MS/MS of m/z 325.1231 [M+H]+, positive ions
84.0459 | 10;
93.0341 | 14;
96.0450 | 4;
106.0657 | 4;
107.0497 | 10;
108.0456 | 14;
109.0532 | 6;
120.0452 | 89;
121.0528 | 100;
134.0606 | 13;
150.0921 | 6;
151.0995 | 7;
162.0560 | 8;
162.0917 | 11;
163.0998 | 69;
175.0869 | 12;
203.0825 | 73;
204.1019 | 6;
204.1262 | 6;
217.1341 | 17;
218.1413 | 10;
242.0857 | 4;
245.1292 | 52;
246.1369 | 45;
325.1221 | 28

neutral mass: 324.1144
candidate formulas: C12H18F6O3 (-0.6 ppm), C15H20N2O4S (+4.5 ppm), C12H18F2N2O6 (+7.8 ppm), C11H22FN4O2PS (-8.3 ppm), C10H20F4N2O3S (+8.5 ppm); 58 CHNOPSFCl formulas within 10 ppm
formula: C15H20N2O4S
fragments: 246.1369 C14H18N2O2+; 245.1292 C14H17N2O2+; 217.1341 C13H17N2O+; 203.0825 C11H11N2O2+; 163.0998 C10H13NO+
rdbe: 7
smiles: CCCOc1ccc(N(Cc2cc(C)no2)S(C)(=O)=O)cc1
instrument: Bruker timsTOF Pro 2
collision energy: stepped 20/40/60 eV
